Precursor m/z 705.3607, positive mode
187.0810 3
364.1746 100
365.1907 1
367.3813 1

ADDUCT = [2M+Na]+
FORMULA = C18H23N5O2
FRAGMENTS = 364.1746 C18H23N5NaO2+
RDBE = 10
INSTRUMENT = Bruker timsTOF Pro 2
COLLISION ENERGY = 60 eV
CCS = 271.3
